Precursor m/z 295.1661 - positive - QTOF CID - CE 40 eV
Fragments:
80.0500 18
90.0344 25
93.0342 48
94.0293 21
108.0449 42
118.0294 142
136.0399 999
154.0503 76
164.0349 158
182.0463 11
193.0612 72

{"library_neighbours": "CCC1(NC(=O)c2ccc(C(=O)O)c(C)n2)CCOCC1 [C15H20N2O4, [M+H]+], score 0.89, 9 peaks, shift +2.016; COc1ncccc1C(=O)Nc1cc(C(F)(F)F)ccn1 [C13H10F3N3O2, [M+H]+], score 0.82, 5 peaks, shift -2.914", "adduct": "[M+H]+", "candidate_formulas": "C16H18N6 (-1.6 ppm), C18H21F3 (-2.4 ppm), C15H22N2O4 (+2.9 ppm), C15H22F4O (-6.3 ppm); 22 CHNOPSFCl formulas within 10 ppm", "formula": "C15H22N2O4", "fragments": "193.0612 C9H9N2O3+, 164.0349 C8H6NO3+, 136.0399 C7H6NO2+, 118.0294 C7H4NO+, 108.0449 C6H6NO+", "smiles": "COC(CNC(=O)c1ccc(C(=O)O)c(C)n1)C(C)(C)C"}
